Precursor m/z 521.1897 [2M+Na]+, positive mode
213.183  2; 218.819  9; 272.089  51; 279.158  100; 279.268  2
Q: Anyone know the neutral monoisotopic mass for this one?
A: 249.1001
Q: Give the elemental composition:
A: C13H15NO4
Q: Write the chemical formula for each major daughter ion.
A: 272.089 C13H15NNaO4+
Q: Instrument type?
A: Bruker timsTOF Pro 2
Q: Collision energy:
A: 20 eV
Q: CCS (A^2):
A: 274.6
